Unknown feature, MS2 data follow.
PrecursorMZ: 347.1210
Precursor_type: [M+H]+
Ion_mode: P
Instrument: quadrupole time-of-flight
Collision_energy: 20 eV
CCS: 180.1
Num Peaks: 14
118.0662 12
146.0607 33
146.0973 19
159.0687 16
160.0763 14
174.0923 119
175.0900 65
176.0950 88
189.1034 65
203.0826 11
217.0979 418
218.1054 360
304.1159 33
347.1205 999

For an [M+H]+ ion, the uncharged species has mass 347.1210 - 1.0073 = 346.1137 Da.
Accurate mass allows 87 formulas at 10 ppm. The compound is C18H16F2N2O3 (+2.4 ppm, 11 rings plus double bonds).
My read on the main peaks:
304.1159 C17H16F2NO2+, loss of isocyanic acid (CHNO)
218.1054 C12H14N2O2+, loss of C6H3F2O
Observed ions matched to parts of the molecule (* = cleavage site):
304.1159 *c1cccc2c1CCCN2C(=O)COc1ccc(F)cc1F
218.1054 *CC(=O)N1CCCc2c(C(N)=O)cccc21
It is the C18H16F2N2O3 compound drawn as NC(=O)c1cccc2c1CCCN2C(=O)COc1ccc(F)cc1F.
